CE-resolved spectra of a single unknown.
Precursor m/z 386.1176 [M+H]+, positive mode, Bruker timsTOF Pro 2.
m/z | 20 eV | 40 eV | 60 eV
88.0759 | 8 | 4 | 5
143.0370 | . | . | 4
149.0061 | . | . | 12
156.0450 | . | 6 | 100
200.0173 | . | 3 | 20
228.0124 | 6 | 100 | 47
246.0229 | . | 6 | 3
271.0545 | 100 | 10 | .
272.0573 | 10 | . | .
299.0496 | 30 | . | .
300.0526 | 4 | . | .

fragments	299.0496 C15H11N2O3S+; 271.0545 C14H11N2O2S+; 228.0124 C12H6NO2S+; 200.0173 C11H6NOS+
formula	C19H19N3O4S
smiles	CC(NC(=O)c1csc(-c2cc3ccccc3o2)n1)C(=O)N1CCOCC1
